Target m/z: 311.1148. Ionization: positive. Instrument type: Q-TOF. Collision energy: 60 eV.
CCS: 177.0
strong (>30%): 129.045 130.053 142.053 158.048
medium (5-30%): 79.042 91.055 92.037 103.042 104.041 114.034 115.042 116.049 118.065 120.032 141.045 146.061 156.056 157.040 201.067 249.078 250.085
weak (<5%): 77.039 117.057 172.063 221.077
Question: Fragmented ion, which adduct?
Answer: [M+H]+
Question: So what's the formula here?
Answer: C16H14N4O3
Question: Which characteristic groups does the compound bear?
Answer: amide; phenol; methoxy; benzene ring; pyridine; pyrazole
Question: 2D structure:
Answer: COc1ccc(-n2ccc(C(=O)Nc3cnccc3O)n2)cc1
